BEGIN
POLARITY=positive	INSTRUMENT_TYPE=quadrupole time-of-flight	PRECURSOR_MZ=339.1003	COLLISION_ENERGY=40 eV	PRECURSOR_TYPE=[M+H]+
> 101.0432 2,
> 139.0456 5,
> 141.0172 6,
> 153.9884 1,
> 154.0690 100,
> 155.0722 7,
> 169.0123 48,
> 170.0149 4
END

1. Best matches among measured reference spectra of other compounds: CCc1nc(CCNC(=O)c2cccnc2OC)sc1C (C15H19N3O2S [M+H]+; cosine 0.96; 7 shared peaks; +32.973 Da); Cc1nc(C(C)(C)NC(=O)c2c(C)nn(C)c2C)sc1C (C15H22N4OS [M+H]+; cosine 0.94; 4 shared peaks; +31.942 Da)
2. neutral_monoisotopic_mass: 338.0923
3. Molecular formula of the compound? C16H19FN2OS2
4. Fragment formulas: 169.0123 C8H6FOS+, 154.0690 C8H12NS+, 141.0172 C7H6FS+, 139.0456 C7H9NS+
5. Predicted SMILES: CCc1nc(CCNC(=O)c2c(F)cccc2SC)sc1C
